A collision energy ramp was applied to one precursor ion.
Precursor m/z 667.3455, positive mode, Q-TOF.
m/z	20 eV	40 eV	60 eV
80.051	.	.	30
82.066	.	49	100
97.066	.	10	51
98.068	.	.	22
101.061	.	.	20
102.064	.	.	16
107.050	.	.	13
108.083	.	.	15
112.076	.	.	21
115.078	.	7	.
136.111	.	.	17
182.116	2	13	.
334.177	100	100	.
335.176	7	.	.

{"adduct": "[2M+H]+", "fragments": "334.177 C17H24N3O4+, 107.050 C7H7O+, 101.061 C5H9O2+, 97.066 C6H9O+", "formula": "C17H23N3O4", "smiles": "CC(Oc1ccc(CO)cc1)c1cn(CC2(O)CCCOC2)nn1"}
